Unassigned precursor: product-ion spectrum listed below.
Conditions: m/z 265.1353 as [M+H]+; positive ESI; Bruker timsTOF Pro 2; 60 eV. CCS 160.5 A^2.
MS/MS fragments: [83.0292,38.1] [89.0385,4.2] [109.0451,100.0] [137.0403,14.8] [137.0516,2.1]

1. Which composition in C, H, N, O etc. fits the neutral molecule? C14H17FN2O2
2. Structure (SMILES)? Cc1cc(C(=O)N2CCOC3CNCC32)ccc1F
